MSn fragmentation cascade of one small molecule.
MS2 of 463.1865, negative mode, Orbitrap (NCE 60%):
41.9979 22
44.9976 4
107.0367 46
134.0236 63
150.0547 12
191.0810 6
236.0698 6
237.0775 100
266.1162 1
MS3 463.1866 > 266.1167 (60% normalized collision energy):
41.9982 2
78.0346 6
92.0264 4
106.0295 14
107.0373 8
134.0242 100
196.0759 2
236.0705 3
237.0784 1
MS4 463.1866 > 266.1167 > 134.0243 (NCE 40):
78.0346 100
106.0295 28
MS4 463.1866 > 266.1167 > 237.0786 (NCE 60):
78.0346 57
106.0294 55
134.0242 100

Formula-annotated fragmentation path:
C26H27N2O6- -(C9H11NO4)-> C17H16NO2- -(C10H12)-> C7H4NO2-
C26H27N2O6- -(C9H11NO4)-> C17H16NO2- -(C2H5)-> C15H11NO2-
Adduct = [M+HCOO]-
Formula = C25H26N2O4
Smiles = CCOc1ccc(NC(=O)C(Cc2ccccc2)NC(=O)c2ccc(OC)cc2)cc1
